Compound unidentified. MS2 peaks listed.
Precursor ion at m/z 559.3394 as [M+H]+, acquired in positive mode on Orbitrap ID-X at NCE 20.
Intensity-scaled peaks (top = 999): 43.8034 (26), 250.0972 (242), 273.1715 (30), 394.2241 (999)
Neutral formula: C32H42N6O3
SMILES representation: Cc1ccc(CCCO)c(NCc2ccc3nc(NCCCN4CCOCC4)n(Cc4nc(C)ccc4O)c3c2)c1
